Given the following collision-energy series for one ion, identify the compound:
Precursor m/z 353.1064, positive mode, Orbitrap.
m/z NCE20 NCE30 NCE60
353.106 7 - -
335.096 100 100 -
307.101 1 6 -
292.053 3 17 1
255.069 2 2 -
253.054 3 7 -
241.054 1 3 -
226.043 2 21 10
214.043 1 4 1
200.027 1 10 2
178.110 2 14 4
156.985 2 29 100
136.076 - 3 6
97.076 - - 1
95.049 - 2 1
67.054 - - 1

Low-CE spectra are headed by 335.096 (C17H17ClFN2O2+); high-CE spectra are headed by 156.985 (C7H3ClFO+).
Ionized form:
[M+H]+
What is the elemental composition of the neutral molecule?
C17H18ClFN2O3
Give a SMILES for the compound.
O=C(c1c(F)cccc1Cl)N1CCN(CC(O)c2ccco2)CC1
